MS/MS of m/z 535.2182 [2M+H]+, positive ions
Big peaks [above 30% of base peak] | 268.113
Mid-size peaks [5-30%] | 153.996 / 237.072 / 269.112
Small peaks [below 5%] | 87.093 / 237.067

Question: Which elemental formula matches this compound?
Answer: C12H17N3O2S
Question: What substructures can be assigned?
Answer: amide, secondary amine, piperidine, thiophene
Question: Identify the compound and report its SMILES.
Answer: C1C(NC)CCCN1C(=O)c1ccc(C(N)=O)s1
Question: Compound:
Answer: 5-[3-(methylamino)piperidine-1-carbonyl]thiophene-2-carboxamide
Question: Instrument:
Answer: Bruker timsTOF Pro 2
Question: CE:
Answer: 40 eV
Question: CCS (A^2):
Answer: 214.2
